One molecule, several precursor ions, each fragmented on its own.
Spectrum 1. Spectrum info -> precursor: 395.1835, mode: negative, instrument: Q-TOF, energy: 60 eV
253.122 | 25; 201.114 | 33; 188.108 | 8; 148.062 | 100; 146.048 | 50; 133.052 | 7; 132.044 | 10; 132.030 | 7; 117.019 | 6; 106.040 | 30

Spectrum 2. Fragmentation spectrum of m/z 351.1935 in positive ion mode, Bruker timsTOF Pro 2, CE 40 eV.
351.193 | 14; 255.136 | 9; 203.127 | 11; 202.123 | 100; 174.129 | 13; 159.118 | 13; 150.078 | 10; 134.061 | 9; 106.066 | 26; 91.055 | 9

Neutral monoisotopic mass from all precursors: 350.1853 from 395.1835 as [M+HCOO]-; 350.1862 from 351.1935 as [M+H]+.
So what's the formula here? C19H22N6O. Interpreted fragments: from the [M+H]+ precursor, 202.123 C13H16NO+, 174.129 C12H16N+, 150.078 C6H8N5+, 106.066 C7H8N+, 91.055 C7H7+. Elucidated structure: Cn1cc2c(NCc3cccc(NC(=O)C4CCCC4)c3)ncnc2n1.
